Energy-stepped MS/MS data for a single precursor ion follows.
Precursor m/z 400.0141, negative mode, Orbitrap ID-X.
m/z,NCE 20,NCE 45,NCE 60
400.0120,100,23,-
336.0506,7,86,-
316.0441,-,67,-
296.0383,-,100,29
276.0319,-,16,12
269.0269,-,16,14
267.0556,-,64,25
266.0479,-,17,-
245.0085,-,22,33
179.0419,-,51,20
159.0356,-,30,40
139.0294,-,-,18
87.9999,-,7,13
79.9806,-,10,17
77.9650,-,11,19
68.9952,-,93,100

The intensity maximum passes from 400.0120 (C16H10ClF3N3O2S-) at low energy to 68.9952 (CF3-) at high energy.
Adduct: [M-H]-
Formula: C16H11ClF3N3O2S
Class: Pyrazoles
Smiles: NS(=O)(=O)c1ccc(-n2nc(C(F)(F)F)cc2-c2ccc(Cl)cc2)cc1
